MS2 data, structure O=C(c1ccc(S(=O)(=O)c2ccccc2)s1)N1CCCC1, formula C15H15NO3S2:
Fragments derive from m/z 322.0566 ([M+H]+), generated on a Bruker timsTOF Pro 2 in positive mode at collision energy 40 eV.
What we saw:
[322.058, 4] [C15H16NO3S2+]
[250.984, 100] [C11H7O3S2+]
[125.006, 91] [C6H5OS+]
[98.061, 7] [C5H8NO+]
[97.012, 23] [C5H5S+]
[84.004, 3] [C4H4S+]
[77.040, 4] [C6H5+]
